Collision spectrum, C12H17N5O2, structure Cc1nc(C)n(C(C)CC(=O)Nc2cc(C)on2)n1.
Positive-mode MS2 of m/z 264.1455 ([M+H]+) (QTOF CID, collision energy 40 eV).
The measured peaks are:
69.0337=11 C4H5O+;69.9925=3;98.0717=100 C4H8N3+;99.0558=34 C4H7N2O+;125.0352=15 C5H5N2O2+;125.0715=5 C6H9N2O+;149.0709=3 C8H9N2O+;167.0819=3 C8H11N2O2+
